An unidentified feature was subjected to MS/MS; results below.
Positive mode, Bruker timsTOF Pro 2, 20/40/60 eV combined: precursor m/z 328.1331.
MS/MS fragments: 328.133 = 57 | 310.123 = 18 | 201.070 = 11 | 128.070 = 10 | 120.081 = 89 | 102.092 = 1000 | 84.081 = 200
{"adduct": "[M+H]+", "formula": "C14H21N3O4S", "smiles": "CNS(=O)(=O)c1ccc(CNC(=O)N(CCO)C2CC2)cc1", "name": "3-cyclopropyl-3-(2-hydroxyethyl)-1-{[4-(methylsulfamoyl)phenyl]methyl}urea"}
